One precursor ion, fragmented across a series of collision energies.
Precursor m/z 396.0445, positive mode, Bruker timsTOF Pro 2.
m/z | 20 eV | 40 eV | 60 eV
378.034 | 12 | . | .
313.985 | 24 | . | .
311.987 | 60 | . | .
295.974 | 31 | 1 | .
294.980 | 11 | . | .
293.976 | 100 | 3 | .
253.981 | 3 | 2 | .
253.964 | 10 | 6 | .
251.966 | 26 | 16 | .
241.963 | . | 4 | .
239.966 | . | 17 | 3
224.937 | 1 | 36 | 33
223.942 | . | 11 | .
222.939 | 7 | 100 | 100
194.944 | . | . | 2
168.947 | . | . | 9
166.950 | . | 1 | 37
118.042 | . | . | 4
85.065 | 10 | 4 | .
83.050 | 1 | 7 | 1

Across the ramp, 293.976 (C12H9BrNO3+) is the base peak at the low end and 222.939 (C9H4BrO2+) at the high end.
Adduct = [M+H]+
Fragments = 378.034 C17H17BrNO4+, 311.987 C12H11BrNO4+, 293.976 C12H9BrNO3+, 251.966 C10H7BrNO2+, 239.966 C9H7BrNO2+, 222.939 C9H4BrO2+, 166.950 C7H4Br+, 85.065 C5H9O+
Formula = C17H18BrNO5
Smiles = O=C(O)CCN(C(=O)c1cc2cccc(Br)c2o1)C1CCOCC1
